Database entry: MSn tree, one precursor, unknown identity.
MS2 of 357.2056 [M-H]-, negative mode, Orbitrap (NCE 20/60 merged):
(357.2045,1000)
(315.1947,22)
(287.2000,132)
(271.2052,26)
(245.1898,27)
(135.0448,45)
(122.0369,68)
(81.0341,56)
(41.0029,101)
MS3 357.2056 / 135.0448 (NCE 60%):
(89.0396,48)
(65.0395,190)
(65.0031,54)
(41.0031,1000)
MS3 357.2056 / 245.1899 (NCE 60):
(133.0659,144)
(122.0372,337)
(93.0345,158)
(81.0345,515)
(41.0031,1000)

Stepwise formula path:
C22H29O4-, minus C14H22O2 gives C8H7O2-
1. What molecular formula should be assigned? C22H30O4
2. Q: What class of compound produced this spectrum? Benzenoids > Phenols > Benzenediols
3. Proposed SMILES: Oc1cc(O)cc(CCCCCCCCCCc2cc(O)cc(O)c2)c1
